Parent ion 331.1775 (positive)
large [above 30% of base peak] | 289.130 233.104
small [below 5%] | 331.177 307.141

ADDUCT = [M+H]+
CANDIDATE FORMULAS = C9H24ClFN8O2 (+2.3 ppm), C17H22N4O3 (+3.1 ppm), C9H26N6O5S (+5.1 ppm), C12H28F2N4S2 (-6.4 ppm), C10H19FN10O2 (+7.8 ppm); 38 CHNOPSFCl formulas within 10 ppm
FORMULA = C17H22N4O3
SMILES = CCC(=O)N1CCC(c2nc(-c3ccnc(OC(C)C)c3)no2)C1
NAME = 1-(3-{3-[2-(propan-2-yloxy)pyridin-4-yl]-1,2,4-oxadiazol-5-yl}pyrrolidin-1-yl)propan-1-one
INSTRUMENT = Bruker timsTOF Pro 2
COLLISION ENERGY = 20 eV
CCS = 178.7
